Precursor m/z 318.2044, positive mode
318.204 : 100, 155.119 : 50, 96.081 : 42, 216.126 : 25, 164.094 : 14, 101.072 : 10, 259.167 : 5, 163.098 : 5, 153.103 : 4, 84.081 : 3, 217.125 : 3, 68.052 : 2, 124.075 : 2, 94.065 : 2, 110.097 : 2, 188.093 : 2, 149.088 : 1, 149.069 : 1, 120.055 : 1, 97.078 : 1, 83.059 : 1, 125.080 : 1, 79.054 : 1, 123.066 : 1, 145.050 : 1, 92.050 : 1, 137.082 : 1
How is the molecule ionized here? [M+H]+
Deduce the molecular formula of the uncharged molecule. C15H23N7O
Fragment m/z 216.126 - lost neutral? C4H10N2O
Total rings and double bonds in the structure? 8
Functional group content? amide, tertiary amine, piperidine, pyrimidine
Please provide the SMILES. CCc1cc(NC2CCN(CC(=O)NC)CC2)n2ncnc2n1
Which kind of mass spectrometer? Bruker timsTOF Pro 2
Which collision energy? 20/40/60 eV combined
Collision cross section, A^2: 189.0
